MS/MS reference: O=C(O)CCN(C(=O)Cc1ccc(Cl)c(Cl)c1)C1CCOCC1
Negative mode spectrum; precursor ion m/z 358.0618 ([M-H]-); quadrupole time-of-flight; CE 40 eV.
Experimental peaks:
{"x": [100.076, 159.982, 172.098, 184.957, 358.062],
 "int": [87, 81, 1000, 484, 30],
 "ann": ["C5H10NO-", "", "C8H14NO3-", "C8H3Cl2O-", "C16H18Cl2NO4-"]}
CCS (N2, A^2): 195.1
